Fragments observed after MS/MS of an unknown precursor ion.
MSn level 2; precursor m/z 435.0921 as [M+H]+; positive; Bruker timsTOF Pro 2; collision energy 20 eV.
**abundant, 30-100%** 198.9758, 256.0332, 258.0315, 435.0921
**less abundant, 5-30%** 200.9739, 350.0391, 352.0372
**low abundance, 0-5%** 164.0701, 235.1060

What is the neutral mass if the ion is [M+H]+? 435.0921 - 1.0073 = 434.0848 Da.
Elemental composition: C20H23BrN2O4, +1.6 ppm, RDBE 10.
Consistent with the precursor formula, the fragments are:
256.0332 C11H15BrNO+, loss of C9H9NO3
198.9758 C8H8BrO+, loss of C12H16N2O3
164.0701 C9H10NO2+, loss of C11H14BrNO2
Here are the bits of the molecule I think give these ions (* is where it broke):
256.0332 *C(C)N(C)Cc1cc(Br)ccc1OC
198.9758 *Cc1cc(Br)ccc1OC
Hence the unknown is COc1ccc(Br)cc1CN(C)C(C)C(=O)Nc1ccc2c(c1)OCCO2, corresponding to C20H23BrN2O4.
